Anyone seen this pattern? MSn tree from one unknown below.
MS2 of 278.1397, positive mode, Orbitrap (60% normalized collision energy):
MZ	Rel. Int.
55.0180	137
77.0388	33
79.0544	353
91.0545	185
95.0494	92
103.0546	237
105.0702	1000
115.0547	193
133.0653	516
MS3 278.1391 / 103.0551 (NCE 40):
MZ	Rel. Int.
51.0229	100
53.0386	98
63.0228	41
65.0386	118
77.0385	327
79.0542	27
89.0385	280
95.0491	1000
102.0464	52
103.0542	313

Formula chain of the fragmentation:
C15H20NO4+, minus C7H13NO4 gives C8H7+
{"adduct": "[M+H]+", "formula": "C15H19NO4", "smiles": "CCc1ccccc1C(=O)N1CCC(OC)(C(=O)O)C1"}
